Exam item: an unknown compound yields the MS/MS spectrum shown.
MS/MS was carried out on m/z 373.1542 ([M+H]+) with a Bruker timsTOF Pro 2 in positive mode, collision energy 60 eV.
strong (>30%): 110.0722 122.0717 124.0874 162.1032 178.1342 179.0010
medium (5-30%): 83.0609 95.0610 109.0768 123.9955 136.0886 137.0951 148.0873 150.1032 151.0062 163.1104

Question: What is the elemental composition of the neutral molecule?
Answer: C18H21ClN6O
Question: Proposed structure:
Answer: Cc1cc(N2CCCC(NC(=O)c3n[nH]c4ccc(Cl)cc34)C2)n(C)n1
